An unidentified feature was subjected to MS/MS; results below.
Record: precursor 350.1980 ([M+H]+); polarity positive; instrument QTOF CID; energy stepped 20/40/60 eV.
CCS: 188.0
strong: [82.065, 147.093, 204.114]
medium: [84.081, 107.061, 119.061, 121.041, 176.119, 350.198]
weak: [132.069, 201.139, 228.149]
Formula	C20H23N5O
Smiles	c12ccccc1nc(C1CCCN1CC(=O)Nc1cccnc1)n2CC
